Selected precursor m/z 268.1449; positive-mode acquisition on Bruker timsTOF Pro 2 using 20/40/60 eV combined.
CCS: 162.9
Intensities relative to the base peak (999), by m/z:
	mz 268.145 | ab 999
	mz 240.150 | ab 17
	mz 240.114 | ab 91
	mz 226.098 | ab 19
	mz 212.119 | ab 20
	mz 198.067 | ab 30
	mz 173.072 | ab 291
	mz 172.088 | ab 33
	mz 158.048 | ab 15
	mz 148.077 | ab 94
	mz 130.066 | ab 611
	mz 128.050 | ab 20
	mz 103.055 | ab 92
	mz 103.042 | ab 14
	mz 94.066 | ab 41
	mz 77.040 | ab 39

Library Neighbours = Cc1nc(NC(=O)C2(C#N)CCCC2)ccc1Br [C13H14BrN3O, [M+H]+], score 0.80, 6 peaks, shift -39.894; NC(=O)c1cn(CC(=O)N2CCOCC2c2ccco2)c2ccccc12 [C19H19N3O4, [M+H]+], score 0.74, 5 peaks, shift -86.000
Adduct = [M+H]+
Neutral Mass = 267.1372
Candidate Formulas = C8H19ClFN7 (+0.7 ppm), C16H17N3O (+1.7 ppm), C11H17F4N3 (+6.6 ppm), C9H14FN9 (+7.5 ppm), C10H22ClN3O3 (+9.9 ppm); 12 CHNOPSFCl formulas within 10 ppm
Formula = C16H17N3O
Precursor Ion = C16H18N3O+
Fragments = 240.114 C14H14N3O+; 173.072 C10H9N2O+; 103.055 C8H7+; 94.066 C6H8N+; 77.040 C6H5+
Diagnostic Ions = 77.040 = phenyl
Groups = nitrile, benzene ring
Smiles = CCc1ccccc1-c1noc(C2(C#N)CCCC2)n1
